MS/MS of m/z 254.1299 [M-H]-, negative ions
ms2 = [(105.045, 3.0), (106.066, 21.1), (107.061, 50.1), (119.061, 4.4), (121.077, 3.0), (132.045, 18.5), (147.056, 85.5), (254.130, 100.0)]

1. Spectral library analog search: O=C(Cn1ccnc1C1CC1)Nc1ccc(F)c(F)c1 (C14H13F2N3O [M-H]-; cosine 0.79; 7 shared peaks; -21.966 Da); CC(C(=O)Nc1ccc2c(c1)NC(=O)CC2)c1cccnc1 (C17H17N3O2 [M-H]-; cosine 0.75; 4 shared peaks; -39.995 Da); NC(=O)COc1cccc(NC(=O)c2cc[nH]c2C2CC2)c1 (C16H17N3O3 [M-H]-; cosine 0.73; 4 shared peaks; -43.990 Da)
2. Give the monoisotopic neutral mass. 255.1372
3. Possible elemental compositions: C15H17N3O (+0.1 ppm), C7H19ClFN7 (-1.1 ppm), C7H21N5O3S (+2.6 ppm), C12H18FN3O2 (-4.4 ppm)
4. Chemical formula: C15H17N3O
5. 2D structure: c1cn(CC(=O)Nc2ccccc2C)c(C2CC2)n1
6. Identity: 2-(2-cyclopropyl-1H-imidazol-1-yl)-N-(2-methylphenyl)acetamide
7. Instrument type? Orbitrap ID-X
8. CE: NCE 30
